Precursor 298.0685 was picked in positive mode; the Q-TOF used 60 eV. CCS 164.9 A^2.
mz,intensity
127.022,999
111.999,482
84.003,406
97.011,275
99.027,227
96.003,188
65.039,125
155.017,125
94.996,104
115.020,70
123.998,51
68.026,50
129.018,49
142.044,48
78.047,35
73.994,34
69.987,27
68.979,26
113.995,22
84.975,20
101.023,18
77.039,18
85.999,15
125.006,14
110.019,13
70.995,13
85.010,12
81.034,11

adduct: [M+H]+
formula: C12H15N3O2S2
smiles: C(Sc1nnc(C)n1CC)c1ccc(C(=O)OC)s1
